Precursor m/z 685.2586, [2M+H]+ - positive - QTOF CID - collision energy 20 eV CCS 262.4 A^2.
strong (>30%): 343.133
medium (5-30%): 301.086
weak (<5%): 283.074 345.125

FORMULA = C15H22N2O5S
GROUPS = ester, amide, sulfonamide, benzene ring
SMILES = O=C(NCC(=O)OC(C)C)c1cccc(S(=O)(=O)NC(C)C)c1
